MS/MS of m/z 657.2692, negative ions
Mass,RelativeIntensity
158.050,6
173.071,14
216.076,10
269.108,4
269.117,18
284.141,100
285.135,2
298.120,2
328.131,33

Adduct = [2M-H]-
Formula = C17H19N3O4
Fragments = 328.131 C17H18N3O4-; 284.141 C16H18N3O2-; 216.076 C11H10N3O2-; 173.071 C10H9N2O-
Groups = carboxylic acid; amide; methoxy; benzene ring; pyrrolidine; pyrazole
Smiles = c1(OC)ccc(-c2cc(C(=O)N3CCC(C)(C(=O)O)C3)[nH]n2)cc1
Name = 1-[3-(4-methoxyphenyl)-1H-pyrazole-5-carbonyl]-3-methylpyrrolidine-3-carboxylic acid
Instrument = Bruker timsTOF Pro 2
Collision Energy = 60 eV
Ccs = 294.8
